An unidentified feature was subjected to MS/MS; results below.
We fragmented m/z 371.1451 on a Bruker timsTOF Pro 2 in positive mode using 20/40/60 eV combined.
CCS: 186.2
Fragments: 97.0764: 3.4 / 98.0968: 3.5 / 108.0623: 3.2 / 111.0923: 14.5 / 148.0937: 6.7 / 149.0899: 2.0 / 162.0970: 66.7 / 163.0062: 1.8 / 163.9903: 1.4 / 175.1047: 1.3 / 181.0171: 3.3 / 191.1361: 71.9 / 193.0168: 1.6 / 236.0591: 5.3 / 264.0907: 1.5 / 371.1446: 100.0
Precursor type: [M+H]+
Molecular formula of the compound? C17H21ClF2N4O
Which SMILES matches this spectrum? CCC1CN(Cc2nc3ccc(Cl)cc3c(=O)[nH]2)CCN1CC(F)F
